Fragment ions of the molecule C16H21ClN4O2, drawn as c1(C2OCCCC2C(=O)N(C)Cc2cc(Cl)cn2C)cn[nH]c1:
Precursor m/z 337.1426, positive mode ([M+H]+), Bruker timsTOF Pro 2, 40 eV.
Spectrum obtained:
mass_to_charge = { 81.045,127.019,128.027,166.023,179.081 };
rel_int = { 0.15,0.02,1.00,0.03,0.02 };
label = ["C4H5N2+","","C6H7ClN+","","C9H11N2O2+"]
